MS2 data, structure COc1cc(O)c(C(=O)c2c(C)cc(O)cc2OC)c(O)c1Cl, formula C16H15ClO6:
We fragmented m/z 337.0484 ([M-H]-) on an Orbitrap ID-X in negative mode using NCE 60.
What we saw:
- high [over 30%]: 170.0374, 198.0320, 289.9975
- mid [5 to 30%]: 122.0375, 130.9907, 183.9567, 226.0266, 260.9953, 262.0028
- low [up to 5%]: 149.0245, 171.9934, 183.0451
